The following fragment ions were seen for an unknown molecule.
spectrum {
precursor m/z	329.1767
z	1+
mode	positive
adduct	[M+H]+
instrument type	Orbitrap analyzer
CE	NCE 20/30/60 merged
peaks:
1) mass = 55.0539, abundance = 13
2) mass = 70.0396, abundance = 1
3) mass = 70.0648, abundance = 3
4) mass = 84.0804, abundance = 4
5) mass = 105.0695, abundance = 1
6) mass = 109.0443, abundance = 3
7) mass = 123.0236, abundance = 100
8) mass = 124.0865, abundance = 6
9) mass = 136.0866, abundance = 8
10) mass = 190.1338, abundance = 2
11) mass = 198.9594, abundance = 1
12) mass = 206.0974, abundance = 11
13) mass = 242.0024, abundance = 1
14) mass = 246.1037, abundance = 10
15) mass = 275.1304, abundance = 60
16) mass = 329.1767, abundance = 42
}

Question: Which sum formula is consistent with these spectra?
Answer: C18H21FN4O
Question: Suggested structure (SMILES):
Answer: O=C(c1ccccc1F)N1CCCCC1c1nncn1CC1CC1
Question: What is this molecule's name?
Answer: 2-[4-(CYCLOPROPYLMETHYL)-4H-1,2,4-TRIAZOL-3-YL]-1-(2-FLUOROBENZOYL)PIPERIDINE
